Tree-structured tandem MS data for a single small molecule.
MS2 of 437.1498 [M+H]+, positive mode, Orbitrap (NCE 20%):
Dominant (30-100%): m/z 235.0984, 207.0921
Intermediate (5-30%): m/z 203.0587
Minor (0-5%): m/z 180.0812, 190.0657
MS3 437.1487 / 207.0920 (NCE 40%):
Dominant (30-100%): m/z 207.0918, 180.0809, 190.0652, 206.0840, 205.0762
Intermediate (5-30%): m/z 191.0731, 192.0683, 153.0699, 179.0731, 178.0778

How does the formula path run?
C22H22ClN6O2+, minus C8H11ClN4O2 gives C14H11N2+
- What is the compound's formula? C22H21ClN6O2
- Chemical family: Benzenoids > Benzene and substituted derivatives > Biphenyls and derivatives
- Which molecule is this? Losartan carboxylic acid
- Proposed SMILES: Clc1nc(CCCC)n(Cc2ccc(-c3ccccc3-c3nn[nH]n3)cc2)c1C(=O)O
